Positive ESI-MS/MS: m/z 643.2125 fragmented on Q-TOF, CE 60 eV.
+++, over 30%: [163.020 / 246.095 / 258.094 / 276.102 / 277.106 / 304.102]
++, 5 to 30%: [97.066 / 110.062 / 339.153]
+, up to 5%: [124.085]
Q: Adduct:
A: [2M+H]+
Q: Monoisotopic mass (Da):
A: 321.1013
Q: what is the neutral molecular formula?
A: C16H16FNO5
Q: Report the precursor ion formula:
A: C32H33F2N2O10+
Q: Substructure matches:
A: carboxylic acid; amide; benzene ring; furan; aryl fluoride
Q: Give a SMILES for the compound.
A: O=C(NCC1(C(=O)O)CCOCC1)c1cc2cc(F)ccc2o1
